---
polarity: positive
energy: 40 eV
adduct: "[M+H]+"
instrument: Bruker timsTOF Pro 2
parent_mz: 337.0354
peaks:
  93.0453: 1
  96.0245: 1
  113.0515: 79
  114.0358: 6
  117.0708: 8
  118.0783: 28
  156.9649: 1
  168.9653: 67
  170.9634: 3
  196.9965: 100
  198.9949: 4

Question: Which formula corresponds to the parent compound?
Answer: C15H14BrFN2O
Question: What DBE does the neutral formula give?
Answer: 9
Question: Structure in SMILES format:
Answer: C(C)(C)(C(=O)Nc1ccncc1F)c1cccc(Br)c1
Question: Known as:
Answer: 2-(3-bromophenyl)-N-(3-fluoropyridin-4-yl)-2-methylpropanamide
